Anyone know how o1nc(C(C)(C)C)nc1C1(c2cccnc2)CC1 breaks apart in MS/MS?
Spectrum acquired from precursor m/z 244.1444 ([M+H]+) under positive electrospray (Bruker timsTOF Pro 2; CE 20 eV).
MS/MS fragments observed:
**SMALL PEAKS [<5%]** 161.0720 91.0541
**BIG PEAKS [>30%]** 244.1448 188.0823 146.0605 118.0656
